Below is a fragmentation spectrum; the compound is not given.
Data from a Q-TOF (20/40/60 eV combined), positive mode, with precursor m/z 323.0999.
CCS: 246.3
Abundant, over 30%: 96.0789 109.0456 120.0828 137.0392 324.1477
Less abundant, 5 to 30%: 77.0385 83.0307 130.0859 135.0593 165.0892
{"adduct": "[M+H]+", "fragments": "137.0392 C8H6FO+, 77.0385 C6H5+", "formula": "C16H13F3N2O2", "groups": "amide, benzene ring, aryl fluoride", "smiles": "CC(=O)Nc1cc(F)c(F)cc1NC(=O)c1ccc(F)cc1C"}
